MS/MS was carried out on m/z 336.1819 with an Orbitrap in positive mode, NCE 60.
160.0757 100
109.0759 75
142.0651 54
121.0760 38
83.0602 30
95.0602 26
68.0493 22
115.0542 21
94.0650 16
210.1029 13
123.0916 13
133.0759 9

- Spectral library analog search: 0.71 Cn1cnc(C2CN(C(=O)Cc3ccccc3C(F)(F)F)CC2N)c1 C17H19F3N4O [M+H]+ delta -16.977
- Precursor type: [M+H]+
- Molecular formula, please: C19H21N5O
- Product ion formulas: 142.0651 C10H8N+; 121.0760 C7H9N2+; 109.0759 C6H9N2+
- Substructure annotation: amide, primary amine, benzene ring, pyridine, pyrrolidine, imidazole
- Structure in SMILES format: Cc1cc(C(=O)N2CC(N)C(c3cn(C)cn3)C2)nc2ccccc12
